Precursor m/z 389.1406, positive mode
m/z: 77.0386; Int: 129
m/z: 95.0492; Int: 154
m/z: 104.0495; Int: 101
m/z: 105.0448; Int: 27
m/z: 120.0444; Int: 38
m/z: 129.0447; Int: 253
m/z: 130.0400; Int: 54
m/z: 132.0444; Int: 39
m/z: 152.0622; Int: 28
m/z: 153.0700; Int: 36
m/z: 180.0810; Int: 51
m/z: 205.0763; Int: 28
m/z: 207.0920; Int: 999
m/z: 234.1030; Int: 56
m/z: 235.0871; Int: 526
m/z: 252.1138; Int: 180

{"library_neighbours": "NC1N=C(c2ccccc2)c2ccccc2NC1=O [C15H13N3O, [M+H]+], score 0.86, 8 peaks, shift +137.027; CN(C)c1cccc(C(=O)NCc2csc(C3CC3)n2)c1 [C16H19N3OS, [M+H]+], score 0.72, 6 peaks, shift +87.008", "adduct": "[M+H]+", "formula": "C22H17FN4O2", "smiles": "c1cccc(F)c1NC(=O)NC1N=C(c2ccccc2)c2ccccc2NC1=O", "instrument": "Orbitrap ID-X, MSn scans merged into one pseudo-MS2", "collision_energy": "merged NCE 15/20/40/60"}
